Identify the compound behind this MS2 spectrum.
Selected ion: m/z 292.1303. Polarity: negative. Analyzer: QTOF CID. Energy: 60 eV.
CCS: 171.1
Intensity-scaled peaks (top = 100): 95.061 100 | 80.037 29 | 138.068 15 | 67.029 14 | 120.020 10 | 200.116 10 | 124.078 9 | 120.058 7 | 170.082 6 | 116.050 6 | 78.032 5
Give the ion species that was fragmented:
[M-H]-
Which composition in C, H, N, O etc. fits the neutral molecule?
C14H19N3O4
Connectivity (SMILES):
CCc1cc(C(=O)N2CC3COCCC3(C(=O)O)C2)n[nH]1
Name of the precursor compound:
(3aS,7aS)-2-(5-ethyl-1H-pyrazole-3-carbonyl)-octahydropyrano[3,4-c]pyrrole-7a-carboxylic acid
